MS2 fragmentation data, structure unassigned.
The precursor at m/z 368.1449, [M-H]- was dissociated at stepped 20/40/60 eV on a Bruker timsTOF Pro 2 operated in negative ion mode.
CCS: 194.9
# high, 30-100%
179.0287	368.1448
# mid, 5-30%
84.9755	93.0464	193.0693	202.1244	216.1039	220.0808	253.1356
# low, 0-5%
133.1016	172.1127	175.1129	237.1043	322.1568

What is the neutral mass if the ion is [M-H]-? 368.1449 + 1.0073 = 369.1522 Da.
Accurate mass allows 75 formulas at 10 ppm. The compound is C20H23N3O2S (+2.9 ppm, 11 rings plus double bonds).
Identify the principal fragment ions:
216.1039 C13H14NO2-, loss of C7H8N2S
202.1244 C13H16NO-, loss of C7H6N2OS
179.0287 C8H7N2OS-, loss of C12H15NO
93.0464 C5H5N2-, loss of C15H17NO2S
84.9755 C3HOS-, loss of C17H21N3O
Substructure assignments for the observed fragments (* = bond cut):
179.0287 *SCC(*)C(=O)Nc1ccncc1
93.0464 *Nc1ccncc1
It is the C20H23N3O2S compound drawn as CC(C)(C)c1ccc(C(=O)N2CSCC2C(=O)Nc2ccncc2)cc1.
